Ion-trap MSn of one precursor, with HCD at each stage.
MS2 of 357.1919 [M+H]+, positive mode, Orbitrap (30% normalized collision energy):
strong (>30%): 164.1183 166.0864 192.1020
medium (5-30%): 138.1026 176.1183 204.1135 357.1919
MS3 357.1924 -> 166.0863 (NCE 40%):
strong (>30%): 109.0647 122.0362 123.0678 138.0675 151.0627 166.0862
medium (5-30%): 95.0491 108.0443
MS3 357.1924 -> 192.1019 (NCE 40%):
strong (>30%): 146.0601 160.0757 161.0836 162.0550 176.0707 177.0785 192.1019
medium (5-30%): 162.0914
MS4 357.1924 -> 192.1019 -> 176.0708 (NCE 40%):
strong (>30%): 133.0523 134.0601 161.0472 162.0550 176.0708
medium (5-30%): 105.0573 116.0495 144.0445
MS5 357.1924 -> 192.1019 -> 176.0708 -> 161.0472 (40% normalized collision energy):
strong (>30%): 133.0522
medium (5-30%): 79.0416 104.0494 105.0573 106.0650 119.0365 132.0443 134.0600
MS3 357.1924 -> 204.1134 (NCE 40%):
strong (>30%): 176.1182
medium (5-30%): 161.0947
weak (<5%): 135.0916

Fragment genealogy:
C19H25N4O3+ -(C10H13N3O)-> C9H12NO2+
C19H25N4O3+ -(C8H11N3O)-> C11H14NO2+ -(CH4)-> C10H10NO2+ -(CH3)-> C9H7NO2+
C19H25N4O3+ -(C8H11NO2)-> C11H14N3O+
Question: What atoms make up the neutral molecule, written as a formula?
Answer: C19H24N4O3
Question: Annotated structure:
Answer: COc1cc(OC)cc(N2CCC(N(C)c3nc(C)cc(C)n3)C2=O)c1
